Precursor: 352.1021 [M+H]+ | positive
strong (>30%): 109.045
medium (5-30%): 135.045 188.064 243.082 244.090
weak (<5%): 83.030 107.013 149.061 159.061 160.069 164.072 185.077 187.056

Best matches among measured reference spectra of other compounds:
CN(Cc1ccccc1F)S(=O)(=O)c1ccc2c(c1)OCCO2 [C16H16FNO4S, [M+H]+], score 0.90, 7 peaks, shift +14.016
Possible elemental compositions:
C17H18FNO4S (+2.2 ppm), C15H15F2N5OS (-4.9 ppm), C11H21Cl2F2N3O3 (+5.8 ppm); 95 CHNOPSFCl formulas within 10 ppm
Give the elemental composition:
C17H18FNO4S
Which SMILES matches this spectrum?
CCN(Cc1cccc(F)c1)S(=O)(=O)c1ccc2c(c1)OCCO2
Which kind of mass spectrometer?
Bruker timsTOF Pro 2
Energy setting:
40 eV
CCS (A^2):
173.8
